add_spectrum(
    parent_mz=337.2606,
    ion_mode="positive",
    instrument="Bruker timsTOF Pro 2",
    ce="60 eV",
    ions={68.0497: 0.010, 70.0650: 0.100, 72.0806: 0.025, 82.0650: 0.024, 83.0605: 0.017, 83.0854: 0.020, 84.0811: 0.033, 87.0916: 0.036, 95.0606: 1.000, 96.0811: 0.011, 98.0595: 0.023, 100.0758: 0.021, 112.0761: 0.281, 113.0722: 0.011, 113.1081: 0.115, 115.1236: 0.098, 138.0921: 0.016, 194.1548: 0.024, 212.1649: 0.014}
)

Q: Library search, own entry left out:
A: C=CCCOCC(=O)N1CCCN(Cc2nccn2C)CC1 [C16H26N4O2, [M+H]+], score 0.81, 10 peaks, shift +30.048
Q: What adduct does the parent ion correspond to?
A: [M+H]+
Q: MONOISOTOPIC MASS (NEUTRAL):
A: 336.2525
Q: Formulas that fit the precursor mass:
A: C18H32N4O2 (+2.4 ppm), C16H37N2O3P (-2.5 ppm), C17H36O6 (+6.3 ppm), C15H36N4O2S (-7.7 ppm), C16H31F3N4 (+9.6 ppm); 12 CHNOPSFCl formulas within 10 ppm
Q: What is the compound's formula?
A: C18H32N4O2
Q: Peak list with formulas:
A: 113.1081 C6H13N2+; 112.0761 C6H10NO+; 95.0606 C5H7N2+
Q: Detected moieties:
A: amide; alcohol; tertiary amine; imidazole
Q: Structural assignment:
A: Cn1ccnc1CN1CCCN(C(=O)CC(O)CC(C)(C)C)CC1
Q: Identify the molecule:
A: 3-hydroxy-5,5-dimethyl-1-{4-[(1-methyl-1H-imidazol-2-yl)methyl]-1,4-diazepan-1-yl}hexan-1-one
